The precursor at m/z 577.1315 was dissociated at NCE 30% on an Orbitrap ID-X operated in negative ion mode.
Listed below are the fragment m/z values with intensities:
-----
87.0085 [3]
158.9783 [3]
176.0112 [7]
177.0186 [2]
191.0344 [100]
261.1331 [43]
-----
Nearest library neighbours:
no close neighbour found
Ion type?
[M+Cl]-
Which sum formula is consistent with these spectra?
C24H30O14
Write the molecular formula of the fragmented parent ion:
C24H30ClO14-
Give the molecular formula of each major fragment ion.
261.1331 C12H21O6-, 191.0344 C10H7O4-, 176.0112 C9H4O4-
Precursor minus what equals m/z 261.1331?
C12H9ClO8
What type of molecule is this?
Coumarins and derivatives / Coumarin glycosides
functional_groups:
ester, alcohol, methoxy, glycoside, benzene ring
Structure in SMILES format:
C1(O)C(Oc2cc3oc(=O)ccc3cc2OC)OC(COC2OC(C)C(O)C(O)C2O)C(O)C1OC(C)=O
